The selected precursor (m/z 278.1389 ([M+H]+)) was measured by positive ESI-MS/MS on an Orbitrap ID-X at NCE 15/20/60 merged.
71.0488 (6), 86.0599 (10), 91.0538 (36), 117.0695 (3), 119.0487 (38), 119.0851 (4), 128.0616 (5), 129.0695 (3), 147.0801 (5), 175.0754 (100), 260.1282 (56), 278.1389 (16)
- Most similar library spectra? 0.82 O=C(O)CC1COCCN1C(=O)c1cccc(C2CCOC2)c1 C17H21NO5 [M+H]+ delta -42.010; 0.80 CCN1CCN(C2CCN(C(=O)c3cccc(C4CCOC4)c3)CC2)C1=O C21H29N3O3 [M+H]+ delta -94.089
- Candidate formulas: C15H19NO4 (+0.8 ppm), C13H21F2NOS (+1.6 ppm), C8H16F5N5 (-3.5 ppm), C16H15N5 (-4.0 ppm); 8 CHNOPSFCl formulas within 5 ppm
- Best-fit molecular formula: C15H19NO4
- Which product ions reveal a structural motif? 91.0538 = benzyl/tropylium
- Report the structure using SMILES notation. CC(CNC(=O)c1cccc(C2CCOC2)c1)C(=O)O
